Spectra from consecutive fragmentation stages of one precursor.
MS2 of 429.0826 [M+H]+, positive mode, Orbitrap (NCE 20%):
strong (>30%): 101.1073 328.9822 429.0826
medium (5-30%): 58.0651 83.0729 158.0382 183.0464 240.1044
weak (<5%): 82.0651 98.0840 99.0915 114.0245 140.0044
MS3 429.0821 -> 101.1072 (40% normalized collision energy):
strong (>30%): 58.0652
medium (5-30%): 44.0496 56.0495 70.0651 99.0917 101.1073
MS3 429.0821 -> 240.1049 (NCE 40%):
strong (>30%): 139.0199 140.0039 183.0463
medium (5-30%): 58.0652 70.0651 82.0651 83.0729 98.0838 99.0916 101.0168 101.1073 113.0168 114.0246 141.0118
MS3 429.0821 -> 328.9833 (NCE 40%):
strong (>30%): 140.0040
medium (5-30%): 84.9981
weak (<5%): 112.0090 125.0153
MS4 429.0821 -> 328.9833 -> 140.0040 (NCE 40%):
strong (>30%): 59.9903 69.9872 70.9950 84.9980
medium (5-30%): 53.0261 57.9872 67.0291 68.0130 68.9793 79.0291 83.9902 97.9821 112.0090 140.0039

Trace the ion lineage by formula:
C17H22ClN4O3S2+ -(C12H9ClN2O3S2)-> C5H13N2+
C17H22ClN4O3S2+ -(C5H12N2)-> C12H10ClN2O3S2+ -(C7H6ClO2S)-> C5H4N2OS+
What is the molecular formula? C17H21ClN4O3S2
Please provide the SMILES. N1(C(=O)Cc2csc(NS(=O)(=O)c3cccc(Cl)c3C)n2)CCN(C)CC1
